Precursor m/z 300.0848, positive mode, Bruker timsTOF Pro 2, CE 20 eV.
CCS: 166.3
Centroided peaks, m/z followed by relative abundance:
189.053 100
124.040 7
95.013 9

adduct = [M+H]+
formula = C14H12F3NO3
smiles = O=C(NCc1ccc(OCC(F)(F)F)cc1)c1ccco1
name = N-{[4-(2,2,2-trifluoroethoxy)phenyl]methyl}furan-2-carboxamide
